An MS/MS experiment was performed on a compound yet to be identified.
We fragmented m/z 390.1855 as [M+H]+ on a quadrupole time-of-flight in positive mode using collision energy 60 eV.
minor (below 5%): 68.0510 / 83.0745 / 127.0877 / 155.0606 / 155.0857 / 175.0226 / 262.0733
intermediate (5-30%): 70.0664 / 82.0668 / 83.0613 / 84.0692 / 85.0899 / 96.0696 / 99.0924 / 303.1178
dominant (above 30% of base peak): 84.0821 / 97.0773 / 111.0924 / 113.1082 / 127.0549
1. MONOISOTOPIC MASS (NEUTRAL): 389.1773
2. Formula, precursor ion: C20H28N3O3S+
3. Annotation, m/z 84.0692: C4H8N2+
4. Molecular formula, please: C20H27N3O3S
5. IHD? 9
6. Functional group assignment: amide; tertiary amine; sulfonamide; benzene ring; piperazine
7. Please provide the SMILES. CC(C)NC(=O)C(C)N1CCN(S(=O)(=O)c2ccc3ccccc3c2)CC1
